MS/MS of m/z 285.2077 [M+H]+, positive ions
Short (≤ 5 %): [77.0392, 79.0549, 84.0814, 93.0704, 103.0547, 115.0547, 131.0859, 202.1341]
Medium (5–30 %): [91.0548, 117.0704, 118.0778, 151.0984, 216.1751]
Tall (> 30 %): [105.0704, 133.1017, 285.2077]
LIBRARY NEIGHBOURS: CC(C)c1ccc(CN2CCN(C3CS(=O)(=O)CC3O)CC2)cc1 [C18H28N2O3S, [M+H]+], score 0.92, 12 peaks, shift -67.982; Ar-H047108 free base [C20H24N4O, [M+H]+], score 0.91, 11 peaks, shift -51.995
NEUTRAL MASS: 284.2001
CANDIDATE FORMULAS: C17H24N4 (+1.1 ppm), C14H25FN4O (-2.9 ppm), C16H28O4 (+5.9 ppm), C11H26F2N4O2 (-6.9 ppm); 6 CHNOPSFCl formulas within 10 ppm
FORMULA: C17H24N4
PRECURSOR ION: C17H25N4+
FRAGMENTS: 216.1751 C15H22N+; 133.1017 C10H13+; 117.0704 C9H9+; 105.0704 C8H9+; 91.0548 C7H7+
DIAGNOSTIC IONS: 91.0548 = benzyl/tropylium; 77.0392 = phenyl
SMILES: CC(C)c1ccc(CN2CCCCC2c2nc[nH]n2)cc1
INSTRUMENT: Bruker timsTOF Pro 2
COLLISION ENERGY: stepped 20/40/60 eV
CCS: 173.4
